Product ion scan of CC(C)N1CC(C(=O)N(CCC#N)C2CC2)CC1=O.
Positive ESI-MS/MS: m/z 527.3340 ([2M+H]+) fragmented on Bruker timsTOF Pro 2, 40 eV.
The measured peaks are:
over 30%: [72.0810 264.1711]
5 to 30%: [193.0987 222.1248]
up to 5%: [111.0910]
Collision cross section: 227.7
